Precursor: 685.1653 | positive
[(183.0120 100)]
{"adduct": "[2M+H]+", "neutral_mass": "342.0787", "formula": "C16H14N4O3S", "rdbe": "12", "instrument": "Bruker timsTOF Pro 2", "collision_energy": "60 eV", "ccs": "238.3"}
